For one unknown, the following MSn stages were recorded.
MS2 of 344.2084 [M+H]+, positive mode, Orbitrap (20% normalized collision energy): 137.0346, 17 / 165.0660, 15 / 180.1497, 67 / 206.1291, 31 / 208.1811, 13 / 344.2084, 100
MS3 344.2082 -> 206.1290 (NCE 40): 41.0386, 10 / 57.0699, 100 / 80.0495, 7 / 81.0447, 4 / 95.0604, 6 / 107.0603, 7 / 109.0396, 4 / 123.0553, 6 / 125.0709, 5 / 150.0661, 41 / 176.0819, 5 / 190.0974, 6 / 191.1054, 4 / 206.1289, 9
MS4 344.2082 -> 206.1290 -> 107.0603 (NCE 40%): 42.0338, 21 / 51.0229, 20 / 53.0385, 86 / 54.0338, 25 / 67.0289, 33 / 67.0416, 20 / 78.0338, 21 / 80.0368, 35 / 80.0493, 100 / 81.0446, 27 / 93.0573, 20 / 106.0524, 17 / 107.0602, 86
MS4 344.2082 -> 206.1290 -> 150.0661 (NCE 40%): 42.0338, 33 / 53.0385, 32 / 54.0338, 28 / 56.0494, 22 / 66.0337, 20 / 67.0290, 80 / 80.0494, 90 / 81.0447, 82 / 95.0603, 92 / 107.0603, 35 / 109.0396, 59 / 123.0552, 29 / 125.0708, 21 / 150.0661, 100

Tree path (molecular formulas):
C18H26N5O2+ -(C7H10N2O)-> C11H16N3O+ -(C5H9NO)-> C6H7N2+
C18H26N5O2+ -(C7H10N2O)-> C11H16N3O+ -(C4H8)-> C7H8N3O+
What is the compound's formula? C18H25N5O2. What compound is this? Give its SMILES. c1(C(C)(C)C)cc2n(n1)CCN(C(=O)Nc1cccnc1OCC)C2.
